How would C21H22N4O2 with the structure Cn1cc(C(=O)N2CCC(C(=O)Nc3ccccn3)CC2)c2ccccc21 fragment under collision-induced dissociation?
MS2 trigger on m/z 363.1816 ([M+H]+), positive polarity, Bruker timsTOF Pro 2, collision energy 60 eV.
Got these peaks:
77.0385 6 C6H5+
103.0544 16
128.0500 4 C9H6N+
130.0656 45 C9H8N+
158.0608 100 C10H8NO+
Collision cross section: 183.7
